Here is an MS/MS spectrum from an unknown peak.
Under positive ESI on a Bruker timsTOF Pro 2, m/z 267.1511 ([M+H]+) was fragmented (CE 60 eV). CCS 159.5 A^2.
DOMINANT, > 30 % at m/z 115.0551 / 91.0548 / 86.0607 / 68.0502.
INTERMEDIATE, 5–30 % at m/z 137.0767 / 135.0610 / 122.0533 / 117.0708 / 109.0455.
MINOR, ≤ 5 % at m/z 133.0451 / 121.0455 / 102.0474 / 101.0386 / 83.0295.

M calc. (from [M+H]+): 267.1511 - 1.0073 = 266.1438 Da
13 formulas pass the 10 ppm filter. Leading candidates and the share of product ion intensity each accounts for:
C11H20F2N2O3 -1.4 ppm, 48%
C14H19FN2O2 +2.9 ppm, 99%
C14H22N2OS -5.5 ppm, 82%
C17H18N2O +7.2 ppm, 82%
C7H16F2N8O +8.7 ppm, 61%
Flag: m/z 137.0767 has no C17H18N2O-derived formula; C14H19FN2O2 gives C9H10F+.
best_formula=C14H19FN2O2 ppm_error=+2.9 rdbe=6
Candidate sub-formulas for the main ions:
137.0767 C9H10F+, loss of C5H10N2O2
135.0610 C9H8F+, loss of C5H12N2O2
122.0533 C8H7F+, loss of C6H13N2O2
109.0455 C7H6F+, loss of C7H14N2O2; fluorobenzyl
86.0607 C4H8NO+, loss of C10H12FNO
68.0502 C4H6N+, loss of C10H14FNO2
Everything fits N-[2-(4-fluoro-2-methylphenyl)ethyl]-4-hydroxypyrrolidine-2-carboxamide, C14H19FN2O2, SMILES C1NC(C(=O)NCCc2ccc(F)cc2C)CC1O.
